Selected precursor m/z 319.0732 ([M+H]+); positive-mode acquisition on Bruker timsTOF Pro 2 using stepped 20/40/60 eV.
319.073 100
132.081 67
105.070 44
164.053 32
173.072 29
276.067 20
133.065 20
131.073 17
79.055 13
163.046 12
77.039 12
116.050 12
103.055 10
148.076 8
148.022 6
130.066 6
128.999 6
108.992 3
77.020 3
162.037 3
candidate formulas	C15H17ClF2OS (+0.8 ppm), C16H7FN6O (-1.9 ppm), C13H13F3N2O2S (+3.0 ppm), C16H12F2N2OS (+6.5 ppm); 82 CHNOPSFCl formulas within 10 ppm
formula	C13H13F3N2O2S
fragments	128.999 C3H4F3S+, 105.070 C8H9+, 103.055 C8H7+, 77.039 C6H5+
smiles	Cc1ccc(-c2nnc(SCC(O)C(F)(F)F)o2)cc1C
